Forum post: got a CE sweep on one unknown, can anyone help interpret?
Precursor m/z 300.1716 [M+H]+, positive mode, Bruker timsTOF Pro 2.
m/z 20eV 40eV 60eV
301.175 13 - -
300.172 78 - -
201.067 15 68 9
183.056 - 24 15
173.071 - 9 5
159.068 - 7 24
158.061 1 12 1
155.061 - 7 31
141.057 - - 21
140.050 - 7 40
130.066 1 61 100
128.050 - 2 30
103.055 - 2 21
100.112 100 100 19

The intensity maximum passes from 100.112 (C6H14N+) at low energy to 130.066 (C9H8N+) at high energy.
FRAGMENTS	201.067 C11H9N2O2+; 183.056 C11H7N2O+; 159.068 C10H9NO+; 158.061 C10H8NO+; 155.061 C10H7N2+; 141.057 C10H7N+; 140.050 C10H6N+; 130.066 C9H8N+
FORMULA	C17H21N3O2
SMILES	C=C(C)CN(CC)C(=O)NCc1cc(=O)[nH]c2ccccc12
